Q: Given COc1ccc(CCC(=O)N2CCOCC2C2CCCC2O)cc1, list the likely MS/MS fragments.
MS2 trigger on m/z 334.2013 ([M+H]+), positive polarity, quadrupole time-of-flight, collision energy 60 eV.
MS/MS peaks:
BIG PEAKS at m/z 121.066 [C8H9O+].
MID-SIZE PEAKS at m/z 77.039 [C6H5+] / 86.061 [C4H8NO+] / 91.055 [C7H7+] / 154.124 [C9H16NO+].
SMALL PEAKS at m/z 78.047 [C6H6+].
CCS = 174.4
